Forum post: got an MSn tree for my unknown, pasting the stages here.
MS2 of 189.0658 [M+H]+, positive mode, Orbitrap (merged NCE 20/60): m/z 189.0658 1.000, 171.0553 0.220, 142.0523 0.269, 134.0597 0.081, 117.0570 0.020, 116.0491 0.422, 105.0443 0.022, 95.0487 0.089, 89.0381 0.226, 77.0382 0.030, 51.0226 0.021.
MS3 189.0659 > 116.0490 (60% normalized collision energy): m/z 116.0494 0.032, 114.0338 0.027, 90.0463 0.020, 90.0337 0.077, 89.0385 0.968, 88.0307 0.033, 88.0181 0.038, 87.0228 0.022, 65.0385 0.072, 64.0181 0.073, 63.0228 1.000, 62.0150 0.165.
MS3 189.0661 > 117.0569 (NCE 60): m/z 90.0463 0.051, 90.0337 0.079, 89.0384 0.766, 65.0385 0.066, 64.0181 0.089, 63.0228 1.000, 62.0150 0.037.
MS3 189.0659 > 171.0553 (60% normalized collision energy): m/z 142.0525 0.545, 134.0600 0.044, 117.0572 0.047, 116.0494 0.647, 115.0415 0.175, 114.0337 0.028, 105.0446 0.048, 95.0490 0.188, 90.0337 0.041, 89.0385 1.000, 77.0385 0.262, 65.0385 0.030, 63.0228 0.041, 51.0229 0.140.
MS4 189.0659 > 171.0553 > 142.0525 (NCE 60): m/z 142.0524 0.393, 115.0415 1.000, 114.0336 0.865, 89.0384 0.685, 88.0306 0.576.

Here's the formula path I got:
C10H9N2O2+ -(H2O)-> C10H7N2O+ -(CHO)-> C9H6N2+
Question: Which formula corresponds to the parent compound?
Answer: C10H8N2O2
Question: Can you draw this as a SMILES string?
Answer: OC(=O)c1ccn(-c2ccccc2)n1
Question: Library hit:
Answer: 1-phenyl-1H-pyrazole-3-carboxylic acid
